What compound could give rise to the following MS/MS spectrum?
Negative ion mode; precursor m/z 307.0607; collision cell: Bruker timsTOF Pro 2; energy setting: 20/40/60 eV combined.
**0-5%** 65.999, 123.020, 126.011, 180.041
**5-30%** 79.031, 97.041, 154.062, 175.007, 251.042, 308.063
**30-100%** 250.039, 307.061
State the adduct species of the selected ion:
[M-H]-
Mass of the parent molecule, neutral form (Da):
308.0676
Molecular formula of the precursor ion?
C13H12ClN4O3-
Which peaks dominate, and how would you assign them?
250.039 C11H9ClN3O2-, 154.062 C6H8N3O2-, 126.011 C6H5ClN-
To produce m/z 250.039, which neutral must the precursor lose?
C2H3NO
State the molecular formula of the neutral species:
C13H13ClN4O3
How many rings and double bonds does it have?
9
functional_groups:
amide; aniline nitrogen; benzene ring; pyrimidine; aryl chloride
Any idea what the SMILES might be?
Cn1c(N)c(C(=O)Nc2cccc(Cl)c2)c(=O)n(C)c1=O
